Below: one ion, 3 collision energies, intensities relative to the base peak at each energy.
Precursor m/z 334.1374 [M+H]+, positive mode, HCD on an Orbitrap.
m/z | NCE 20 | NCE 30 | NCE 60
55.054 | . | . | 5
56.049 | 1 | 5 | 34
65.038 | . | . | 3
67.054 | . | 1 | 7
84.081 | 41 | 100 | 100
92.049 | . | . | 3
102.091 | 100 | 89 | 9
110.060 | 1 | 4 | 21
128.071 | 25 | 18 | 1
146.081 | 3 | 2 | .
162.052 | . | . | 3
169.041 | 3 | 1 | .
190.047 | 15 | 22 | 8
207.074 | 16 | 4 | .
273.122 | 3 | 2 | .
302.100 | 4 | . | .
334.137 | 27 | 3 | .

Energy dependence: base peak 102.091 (C5H12NO+) at low CE -> 84.081 (C5H10N+) at high CE.
{"fragments": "207.074 C8H10F3N2O+, 190.047 C8H7F3NO+, 128.071 C6H10NO2+, 110.060 C6H8NO+, 102.091 C5H12NO+, 84.081 C5H10N+, 56.049 C3H6N+", "formula": "C14H18F3N3O3", "smiles": "O=C(NCc1cccnc1OCC(F)(F)F)N1CCCC(O)C1"}
